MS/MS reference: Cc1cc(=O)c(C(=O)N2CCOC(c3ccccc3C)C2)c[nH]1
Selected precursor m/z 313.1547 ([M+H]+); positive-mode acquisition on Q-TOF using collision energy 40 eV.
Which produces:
# major
178.1236 [C11H16NO+] 136.0403 [C7H6NO2+]
# moderate
179.0825 [C9H11N2O2+] 160.1132 [C11H14N+] 135.0566 [C7H7N2O+] 133.0902 [C9H11N+] 117.0713 [C9H9+] 92.0507 [C6H6N+]
# minor
154.0510 145.0897 [C10H11N+] 143.0869 [C11H11+] 134.0971 [C9H12N+] 131.0868 [C10H11+] 128.0633 [C10H8+] 108.0455 [C6H6NO+] 80.0507 [C5H6N+]
CCS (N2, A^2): 172.8
